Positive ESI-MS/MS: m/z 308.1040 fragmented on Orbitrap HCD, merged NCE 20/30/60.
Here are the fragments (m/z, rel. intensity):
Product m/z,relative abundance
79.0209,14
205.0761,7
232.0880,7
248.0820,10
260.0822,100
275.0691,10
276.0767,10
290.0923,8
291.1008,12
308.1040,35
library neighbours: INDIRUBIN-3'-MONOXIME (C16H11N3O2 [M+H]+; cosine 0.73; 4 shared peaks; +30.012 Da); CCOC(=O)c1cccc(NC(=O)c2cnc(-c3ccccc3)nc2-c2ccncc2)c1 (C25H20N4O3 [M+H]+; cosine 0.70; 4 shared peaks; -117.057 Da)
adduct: [M+H]+
formula: C17H13N3O3
smiles: COc1ccc2[nH]c(O)c(-c3[nH]c4ccccc4c3N=O)c2c1
